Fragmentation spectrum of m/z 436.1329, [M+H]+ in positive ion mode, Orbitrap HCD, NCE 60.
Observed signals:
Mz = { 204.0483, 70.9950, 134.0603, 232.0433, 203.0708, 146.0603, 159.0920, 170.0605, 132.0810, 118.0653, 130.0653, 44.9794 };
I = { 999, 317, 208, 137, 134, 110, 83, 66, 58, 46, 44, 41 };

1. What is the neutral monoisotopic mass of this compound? 435.1253
2. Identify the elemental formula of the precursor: C23H22N3O4S+
3. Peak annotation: 232.0433 C12H10NO2S+; 204.0483 C11H10NOS+; 170.0605 C11H8NO+; 159.0920 C10H11N2+; 132.0810 C9H10N+
4. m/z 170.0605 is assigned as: C11H8NO+
5. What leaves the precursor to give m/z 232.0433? C11H12N2O2
6. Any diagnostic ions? 159.0920 = tryptophan immonium; 130.0653 = indolylmethyl (quinolinium)
7. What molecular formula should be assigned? C23H21N3O4S
8. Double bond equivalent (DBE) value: 15
9. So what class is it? Organic acids and derivatives > Carboxylic acids and derivatives
10. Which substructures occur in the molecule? carboxylic acid; amide; methoxy; benzene ring; indole; thiazole
11. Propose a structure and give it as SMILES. COc1ccccc1-c1nc(CC(=O)NC(Cc2c[nH]c3ccccc23)C(=O)O)cs1
